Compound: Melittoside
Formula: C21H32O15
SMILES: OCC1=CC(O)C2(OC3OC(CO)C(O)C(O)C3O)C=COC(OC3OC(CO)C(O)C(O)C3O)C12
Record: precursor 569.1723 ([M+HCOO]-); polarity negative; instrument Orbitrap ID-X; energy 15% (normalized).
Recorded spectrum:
-----
• 71.0137: 2
• 89.0243: 12
• 101.0243: 3
• 113.0244: 3
• 119.0349: 8
• 143.0348: 5
• 161.0454: 10
• 179.0558: 100
• 181.0503: 10
• 343.1015: 5
• 361.1121: 3
• 463.1434: 2
• 523.1643: 24
• 569.1693: 5
-----
